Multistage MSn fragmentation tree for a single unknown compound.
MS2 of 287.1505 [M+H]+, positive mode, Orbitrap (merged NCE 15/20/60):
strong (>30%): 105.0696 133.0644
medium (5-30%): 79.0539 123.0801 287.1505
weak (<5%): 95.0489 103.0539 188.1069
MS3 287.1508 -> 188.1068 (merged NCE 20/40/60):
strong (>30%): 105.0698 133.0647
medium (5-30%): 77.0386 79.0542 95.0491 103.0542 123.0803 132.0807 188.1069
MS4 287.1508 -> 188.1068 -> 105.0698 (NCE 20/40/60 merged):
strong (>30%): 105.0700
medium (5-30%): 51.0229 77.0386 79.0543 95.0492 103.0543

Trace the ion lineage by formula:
C15H19N4O2+ -(C3H5N3O)-> C12H14NO+ -(C4H5NO)-> C8H9+
{"formula": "C15H18N4O2", "smiles": "Cc1ccc(C)c(C(=O)N2CC(n3cc(CO)nn3)C2)c1"}
